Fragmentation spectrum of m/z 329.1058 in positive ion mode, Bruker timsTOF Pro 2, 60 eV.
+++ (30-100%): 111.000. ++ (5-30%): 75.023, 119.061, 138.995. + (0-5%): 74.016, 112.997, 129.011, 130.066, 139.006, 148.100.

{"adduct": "[M+H]+", "formula": "C18H17ClN2O2", "smiles": "N1(C(=O)c2cccc(Cl)c2)CCCN(C(C)=O)c2ccccc21"}
